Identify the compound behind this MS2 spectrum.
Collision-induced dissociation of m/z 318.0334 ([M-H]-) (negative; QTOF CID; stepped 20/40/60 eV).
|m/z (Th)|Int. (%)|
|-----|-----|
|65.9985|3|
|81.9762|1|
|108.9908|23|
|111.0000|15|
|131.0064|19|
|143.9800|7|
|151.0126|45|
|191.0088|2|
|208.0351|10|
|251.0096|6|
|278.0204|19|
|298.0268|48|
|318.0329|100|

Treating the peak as [M-H]- leaves a neutral of 318.0334 + 1.0073 = 319.0407 Da.
Considering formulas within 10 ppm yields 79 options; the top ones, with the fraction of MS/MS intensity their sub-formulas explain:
C12H9F4N3OS +1.3 ppm, 99%
C9H10F5N3O2S -2.2 ppm, 57%
C11H8F3N3O5 -2.9 ppm, 58%
C10H11F5NO3P +3.2 ppm, 78%
C9H7F6N3O3 +4.8 ppm, 59%
On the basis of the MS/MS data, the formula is C12H9F4N3OS (+1.3 ppm; 8 rings and double bonds).
Annotated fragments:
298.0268 C12H7F3N3OS-, loss of hydrogen fluoride (FH)
278.0204 C12H6F2N3OS-, loss of F2H2
208.0351 C9H7FN3S-, loss of C3HF3O
108.9908 C3F3O-, loss of C9H8FN3S
Substructures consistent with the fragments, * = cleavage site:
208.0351 *Nc1nnc(Cc2ccc(F)cc2)s1
108.9908 *C(=O)CC(F)(F)F
Record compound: 3,3,3-trifluoro-N-{5-[(4-fluorophenyl)methyl]-1,3,4-thiadiazol-2-yl}propanamide [C12H9F4N3OS] O=C(CC(F)(F)F)Nc1nnc(Cc2ccc(F)cc2)s1
